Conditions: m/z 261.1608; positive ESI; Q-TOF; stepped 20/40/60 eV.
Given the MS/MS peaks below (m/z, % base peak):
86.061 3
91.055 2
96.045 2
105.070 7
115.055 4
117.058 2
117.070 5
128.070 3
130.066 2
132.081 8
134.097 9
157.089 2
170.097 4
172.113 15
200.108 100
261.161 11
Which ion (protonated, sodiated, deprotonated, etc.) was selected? [M+H]+
Q: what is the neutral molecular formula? C15H20N2O2
Give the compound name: 2-(morpholin-2-yl)-1-(1,2,3,4-tetrahydroisoquinolin-2-yl)ethan-1-one
Structure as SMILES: O=C(CC1CNCCO1)N1CCc2ccccc2C1
